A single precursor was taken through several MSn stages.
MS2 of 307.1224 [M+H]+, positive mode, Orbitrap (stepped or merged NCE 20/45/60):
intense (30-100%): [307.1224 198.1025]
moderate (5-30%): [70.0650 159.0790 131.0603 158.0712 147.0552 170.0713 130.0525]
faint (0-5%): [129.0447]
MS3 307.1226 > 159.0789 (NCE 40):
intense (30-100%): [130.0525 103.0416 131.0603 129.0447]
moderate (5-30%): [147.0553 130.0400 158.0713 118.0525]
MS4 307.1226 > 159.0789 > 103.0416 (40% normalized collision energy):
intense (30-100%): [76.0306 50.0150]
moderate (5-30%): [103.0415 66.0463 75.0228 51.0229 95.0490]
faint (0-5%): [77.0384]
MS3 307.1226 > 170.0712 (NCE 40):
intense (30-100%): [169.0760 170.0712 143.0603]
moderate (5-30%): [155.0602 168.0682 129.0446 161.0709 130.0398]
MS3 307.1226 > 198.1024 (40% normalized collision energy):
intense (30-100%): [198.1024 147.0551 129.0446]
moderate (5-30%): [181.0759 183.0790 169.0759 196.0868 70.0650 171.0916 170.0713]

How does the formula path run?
C14H19N4O2S+ -(C5H10NO2S)-> C9H9N3+ -(C2H4N2)-> C7H5N+
C14H19N4O2S+ -(C4H11NO2S)-> C10H8N3+
C14H19N4O2S+ -(C2H7NO2S)-> C12H12N3+
formula: C14H18N4O2S
smiles: CN(C1CCN(c2cnc3ccccc3n2)C1)S(C)(=O)=O
